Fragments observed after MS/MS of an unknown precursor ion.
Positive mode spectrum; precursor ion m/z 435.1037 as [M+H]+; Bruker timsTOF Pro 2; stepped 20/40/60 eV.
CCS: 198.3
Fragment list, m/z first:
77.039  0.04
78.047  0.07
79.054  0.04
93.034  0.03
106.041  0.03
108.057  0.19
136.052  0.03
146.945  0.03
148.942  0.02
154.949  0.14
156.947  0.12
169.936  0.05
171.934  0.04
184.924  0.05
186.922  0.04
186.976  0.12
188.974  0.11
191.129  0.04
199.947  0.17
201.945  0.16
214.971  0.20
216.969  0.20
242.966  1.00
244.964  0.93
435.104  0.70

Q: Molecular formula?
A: C19H23BrN4O3
Q: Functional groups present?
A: amide, methoxy, benzene ring, piperidine, aryl bromide
Q: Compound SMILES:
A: COc1cc(C(=O)N2CCC(c3n[nH]c(C4CC4)n3)CC2)cc(OC)c1Br
Q: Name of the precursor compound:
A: 1-(4-bromo-3,5-dimethoxybenzoyl)-4-(5-cyclopropyl-1H-1,2,4-triazol-3-yl)piperidine
